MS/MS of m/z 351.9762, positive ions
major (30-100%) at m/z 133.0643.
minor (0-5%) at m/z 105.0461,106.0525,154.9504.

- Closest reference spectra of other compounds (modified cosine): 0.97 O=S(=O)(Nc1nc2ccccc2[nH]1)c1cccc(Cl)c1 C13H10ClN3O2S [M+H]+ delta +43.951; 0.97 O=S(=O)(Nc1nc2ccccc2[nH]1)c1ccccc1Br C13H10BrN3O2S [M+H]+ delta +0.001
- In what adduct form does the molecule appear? [M+H]+
- Formula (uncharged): C13H10BrN3O2S
- How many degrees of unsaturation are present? 10
- Structure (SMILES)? O=S(=O)(Nc1nc2ccccc2[nH]1)c1cccc(Br)c1
- Identify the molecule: N-(1H-1,3-benzodiazol-2-yl)-3-bromobenzene-1-sulfonamide
- Instrument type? Bruker timsTOF Pro 2
- CE: 40 eV
- CCS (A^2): 166.4
